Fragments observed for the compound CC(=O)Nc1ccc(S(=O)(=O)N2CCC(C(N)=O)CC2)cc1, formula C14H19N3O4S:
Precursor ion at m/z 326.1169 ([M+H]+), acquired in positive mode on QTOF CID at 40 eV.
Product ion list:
```
65.038:7 C5H5+
82.065:7 C5H8N+
84.081:4 C5H10N+
92.050:6 C6H6N+
93.034:19 C6H5O+
106.066:2 C7H8N+
108.045:34 C6H6NO+
111.092:3 C6H11N2+
134.060:100 C8H8NO+
150.055:9
156.011:12 C6H6NO2S+
162.067:7
198.022:55 C8H8NO3S+
200.019:5
```
Collision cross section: 173.9
